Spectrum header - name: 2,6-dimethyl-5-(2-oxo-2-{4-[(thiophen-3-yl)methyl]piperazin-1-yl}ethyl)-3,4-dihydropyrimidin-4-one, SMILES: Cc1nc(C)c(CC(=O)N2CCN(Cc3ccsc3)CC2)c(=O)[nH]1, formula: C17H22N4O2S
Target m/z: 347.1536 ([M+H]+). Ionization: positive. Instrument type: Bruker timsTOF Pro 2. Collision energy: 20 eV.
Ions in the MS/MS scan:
97.011:7[C5H5S+] 137.072:19[C7H9N2O+] 165.066:54[C8H9N2O2+] 183.096:100[C9H15N2S+] 261.069:2 347.154:66[C17H23N4O2S+]
CCS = 178.0
